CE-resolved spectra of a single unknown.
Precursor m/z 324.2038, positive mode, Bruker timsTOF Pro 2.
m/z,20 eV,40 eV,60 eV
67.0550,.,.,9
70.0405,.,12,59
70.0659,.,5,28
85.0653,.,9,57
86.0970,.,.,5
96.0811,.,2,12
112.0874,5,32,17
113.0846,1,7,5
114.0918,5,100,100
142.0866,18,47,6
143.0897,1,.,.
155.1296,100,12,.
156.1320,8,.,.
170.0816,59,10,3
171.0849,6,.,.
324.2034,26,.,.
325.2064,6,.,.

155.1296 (C7H15N4+) is most intense at low collision energy but is overtaken by 114.0918 (C6H12NO+) at high collision energy.
{"adduct": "[M+H]+", "fragments": "170.0816 C8H12NO3+; 155.1296 C7H15N4+; 142.0866 C7H12NO2+; 114.0918 C6H12NO+; 112.0874 C5H10N3+; 96.0811 C6H10N+; 85.0653 C5H9O+; 70.0659 C4H8N+", "formula": "C15H25N5O3", "smiles": "CC(C)n1cnnc1CN(C)C(=O)CN1CCCCC(O)C1=O"}
